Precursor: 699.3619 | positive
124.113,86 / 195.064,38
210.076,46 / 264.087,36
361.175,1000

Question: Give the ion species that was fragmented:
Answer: [2M+Na]+
Question: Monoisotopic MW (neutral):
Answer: 338.1855
Question: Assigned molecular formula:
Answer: C18H22N6O
Question: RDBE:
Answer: 11
Question: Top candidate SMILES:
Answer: Cc1cc(C)n2ncc(-c3noc(C4CCN4C4CCCC4)n3)c2n1
Question: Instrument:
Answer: Bruker timsTOF Pro 2
Question: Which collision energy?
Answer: 20/40/60 eV combined
Question: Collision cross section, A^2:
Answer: 252.5
